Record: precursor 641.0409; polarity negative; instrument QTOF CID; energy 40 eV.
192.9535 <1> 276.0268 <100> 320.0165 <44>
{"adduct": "[2M-H]-", "formula": "C12H13ClFNO4S", "fragments": "276.0268 C11H12ClFNO2S-", "smiles": "CC1CN(S(=O)(=O)c2cc(F)cc(Cl)c2)CC1C(=O)O"}
